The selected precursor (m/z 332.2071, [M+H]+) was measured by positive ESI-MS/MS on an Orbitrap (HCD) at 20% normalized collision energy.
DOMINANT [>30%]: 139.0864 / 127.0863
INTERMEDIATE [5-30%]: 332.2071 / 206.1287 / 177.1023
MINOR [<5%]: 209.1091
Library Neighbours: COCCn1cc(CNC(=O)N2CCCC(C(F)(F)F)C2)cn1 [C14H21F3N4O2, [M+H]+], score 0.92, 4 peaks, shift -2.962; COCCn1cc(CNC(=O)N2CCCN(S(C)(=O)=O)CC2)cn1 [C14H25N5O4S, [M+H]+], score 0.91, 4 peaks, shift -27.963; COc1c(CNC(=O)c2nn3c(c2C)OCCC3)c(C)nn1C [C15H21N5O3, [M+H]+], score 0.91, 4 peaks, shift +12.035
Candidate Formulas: C14H29ClF3N3 (-1.2 ppm), C17H25N5O2 (-3.0 ppm), C9H27ClFN9O (-3.9 ppm); 8 CHNOPSFCl formulas within 5 ppm
Formula: C17H25N5O2
Fragments: 206.1287 C11H16N3O+; 177.1023 C10H13N2O+; 139.0864 C7H11N2O+; 127.0863 C6H11N2O+
Smiles: COCCn1cc(CNC(=O)c2cnn(C3CCCC3)c2C)cn1
